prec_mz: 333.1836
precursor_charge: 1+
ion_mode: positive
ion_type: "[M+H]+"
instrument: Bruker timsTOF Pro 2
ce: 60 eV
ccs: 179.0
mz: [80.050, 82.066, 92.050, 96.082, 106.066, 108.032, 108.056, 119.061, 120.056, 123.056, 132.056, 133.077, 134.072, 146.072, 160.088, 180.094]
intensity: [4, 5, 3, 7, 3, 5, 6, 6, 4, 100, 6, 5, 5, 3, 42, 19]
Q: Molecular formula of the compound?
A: C16H21FN6O
Q: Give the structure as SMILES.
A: CCc1cc(C(=O)N(C)CC2CC(F)CN2c2ccncn2)[nH]n1
